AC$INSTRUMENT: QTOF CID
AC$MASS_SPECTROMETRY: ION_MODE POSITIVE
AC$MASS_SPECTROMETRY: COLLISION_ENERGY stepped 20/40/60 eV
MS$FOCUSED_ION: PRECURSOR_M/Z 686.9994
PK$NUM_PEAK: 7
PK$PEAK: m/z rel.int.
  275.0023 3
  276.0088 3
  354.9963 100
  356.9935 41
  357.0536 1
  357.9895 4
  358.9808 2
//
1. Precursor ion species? [2M+Na]+
2. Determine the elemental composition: C12H13ClN2O3S2
